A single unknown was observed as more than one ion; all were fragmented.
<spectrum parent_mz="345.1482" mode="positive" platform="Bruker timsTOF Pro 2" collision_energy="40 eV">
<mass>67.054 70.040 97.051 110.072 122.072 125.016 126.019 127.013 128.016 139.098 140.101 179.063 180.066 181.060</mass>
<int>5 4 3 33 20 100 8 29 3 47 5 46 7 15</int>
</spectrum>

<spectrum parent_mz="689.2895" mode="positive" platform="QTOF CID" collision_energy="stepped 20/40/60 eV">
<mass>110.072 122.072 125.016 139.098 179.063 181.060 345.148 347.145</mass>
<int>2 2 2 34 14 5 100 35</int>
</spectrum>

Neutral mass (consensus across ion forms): 344.1409 from 345.1482 as [M+H]+; 344.1411 from 689.2895 as [2M+H]+
FORMULA: C18H21ClN4O
FRAGMENTS: from the [M+H]+ precursor, 179.063 C11H12Cl+, 139.098 C6H11N4+, 125.016 C7H6Cl+, 122.072 C6H8N3+, 110.072 C5H8N3+
SMILES: O=C(NCc1nncn1C1CC1)C1(c2cccc(Cl)c2)CCCC1
